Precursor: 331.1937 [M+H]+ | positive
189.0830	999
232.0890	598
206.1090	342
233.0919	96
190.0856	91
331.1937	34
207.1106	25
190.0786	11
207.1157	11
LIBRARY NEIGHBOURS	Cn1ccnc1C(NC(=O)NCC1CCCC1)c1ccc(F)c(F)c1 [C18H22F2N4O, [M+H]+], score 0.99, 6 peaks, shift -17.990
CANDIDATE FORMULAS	C18H23FN4O (+2.5 ppm), C14H28F2O6 (+3.1 ppm), C19H32Cl2 (-5.1 ppm), C21H22N4 (+6.0 ppm), C13H23F5N4 (+6.5 ppm); 29 CHNOPSFCl formulas within 10 ppm
FORMULA	C18H23FN4O
FRAGMENTS	232.0890 C12H11FN3O+; 206.1090 C11H13FN3+; 189.0830 C11H10FN2+
SMILES	Cn1ccnc1C(NC(=O)NC1CCCCC1)c1cccc(F)c1
INSTRUMENT	Bruker timsTOF Pro 2
COLLISION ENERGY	20 eV
CCS	182.9
